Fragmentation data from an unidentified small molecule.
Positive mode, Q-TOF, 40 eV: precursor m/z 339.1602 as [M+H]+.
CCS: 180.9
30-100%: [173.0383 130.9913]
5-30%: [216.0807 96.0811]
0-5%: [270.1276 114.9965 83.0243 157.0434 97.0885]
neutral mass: 338.1525
precursor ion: C14H23N6O2S+
fragments: 216.0807 C8H14N3O2S+, 130.9913 C3H3N2O2S+, 96.0811 C6H10N+
formula: C14H22N6O2S
rdbe: 7
groups: sulfonamide, pyrazole
smiles: CC(C)n1cc(S(=O)(=O)N2CCCC(n3ccnn3)CC2)cn1
name: 1-{[1-(propan-2-yl)-1H-pyrazol-4-yl]sulfonyl}-4-(1H-1,2,3-triazol-1-yl)azepane
